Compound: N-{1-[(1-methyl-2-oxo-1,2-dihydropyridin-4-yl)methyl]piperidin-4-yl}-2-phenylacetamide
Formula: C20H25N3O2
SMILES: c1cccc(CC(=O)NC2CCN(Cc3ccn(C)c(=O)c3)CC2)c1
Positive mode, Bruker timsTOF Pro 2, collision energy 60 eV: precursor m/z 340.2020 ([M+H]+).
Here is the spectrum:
Strong: 94.0651 [C6H8N+],91.0542 [C7H7+],123.0681 [C7H9NO+] | Medium: 108.0808 [C7H10N+],110.0608 [C6H8NO+],151.0869 [C8H11N2O+],134.0962 [C9H12N+],122.0603 [C7H8NO+],82.0652 [C5H8N+],93.0573 [C6H7N+] | Weak: 78.0337 [C5H4N+],136.1117 [C9H14N+]
